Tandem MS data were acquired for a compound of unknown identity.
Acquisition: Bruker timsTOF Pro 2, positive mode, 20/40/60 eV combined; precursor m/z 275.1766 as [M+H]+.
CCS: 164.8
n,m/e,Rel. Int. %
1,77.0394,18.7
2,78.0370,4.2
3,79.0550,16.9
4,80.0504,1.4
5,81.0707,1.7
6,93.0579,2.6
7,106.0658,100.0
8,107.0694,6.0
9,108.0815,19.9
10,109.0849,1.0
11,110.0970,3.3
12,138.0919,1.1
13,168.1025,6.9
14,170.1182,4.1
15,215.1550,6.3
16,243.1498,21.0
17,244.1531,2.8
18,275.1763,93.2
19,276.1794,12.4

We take [M+H]+, so the intact neutral weighs 275.1766 - 1.0073 = 274.1693 Da.
11 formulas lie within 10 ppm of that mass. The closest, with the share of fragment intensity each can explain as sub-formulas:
C13H23FN2O3 +0.2 ppm, 28%
C9H22N8S +1.9 ppm, 78%
C16H22N2O2 +4.4 ppm, 89%
C11H20F2N6 -8.9 ppm, 74%
C9H19FN8O +10.0 ppm, 84%
Top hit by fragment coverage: C16H22N2O2 [+4.4 ppm, RDBE 7]
Annotated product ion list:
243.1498 C15H19N2O+, loss of methanol (CH4O)
215.1550 C14H19N2+, loss of C2H4O2
168.1025 C9H14NO2+, loss of C7H9N
108.0815 C7H10N+, loss of C9H13NO2
106.0658 C7H8N+, loss of C9H15NO2
79.0550 C6H7+, loss of C10H16N2O2
77.0394 C6H5+, loss of C10H18N2O2
Product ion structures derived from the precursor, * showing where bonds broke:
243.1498 *C(=O)C12CCCC1CN(Cc1cccnc1C)C2
215.1550 *C12CCCC1CN(Cc1cccnc1C)C2
168.1025 *N1CC2CCCC2(C(=O)OC)C1
108.0815 *Cc1cccnc1C
Assigned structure COC(=O)C12CCCC1CN(Cc1cccnc1C)C2; molecular formula C16H22N2O2.
